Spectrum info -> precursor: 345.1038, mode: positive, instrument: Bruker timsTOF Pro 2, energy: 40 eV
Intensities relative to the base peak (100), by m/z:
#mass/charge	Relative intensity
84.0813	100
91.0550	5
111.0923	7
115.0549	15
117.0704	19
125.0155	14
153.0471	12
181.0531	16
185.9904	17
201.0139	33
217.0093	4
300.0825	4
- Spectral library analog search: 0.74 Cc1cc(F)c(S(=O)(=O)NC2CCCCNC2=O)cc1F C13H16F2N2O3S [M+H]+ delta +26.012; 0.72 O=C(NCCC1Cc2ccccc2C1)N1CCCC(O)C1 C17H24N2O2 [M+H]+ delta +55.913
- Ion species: [M+H]+
- What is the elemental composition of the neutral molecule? C15H21ClN2O3S
- Compound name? 2-chloro-N-(2-oxoazepan-3-yl)-5-(propan-2-yl)benzene-1-sulfonamide
- Predicted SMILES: CC(C)c1ccc(Cl)c(S(=O)(=O)NC2CCCCNC2=O)c1
